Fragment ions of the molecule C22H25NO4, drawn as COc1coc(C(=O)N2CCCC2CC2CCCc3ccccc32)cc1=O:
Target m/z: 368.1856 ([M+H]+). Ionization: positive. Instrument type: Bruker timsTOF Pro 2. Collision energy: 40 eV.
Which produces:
m/e | Int. | label
--- | --- | ---
127.0397 | 999 | C6H7O3+
131.0862 | 698 | C10H11+
153.0193 | 249 | C7H5O4+
222.0773 | 133 | C11H12NO4+
91.0548 | 130 | C7H7+
70.0654 | 119 | C4H8N+
117.0705 | 100 | C9H9+
224.0910 | 95 | C11H14NO4+
238.1070 | 83 | C12H16NO4+
194.0836 | 73 | 
126.0324 | 63 | 
129.0708 | 61 | C10H9+
112.0161 | 61 | 
368.1835 | 57 | C22H26NO4+
98.0616 | 55 | C5H8NO+
155.0348 | 52 | C7H7O4+
166.0848 | 41 | C9H12NO2+
84.0808 | 34 | C5H10N+
143.0864 | 33 | C11H11+
Ion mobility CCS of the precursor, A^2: 183.6
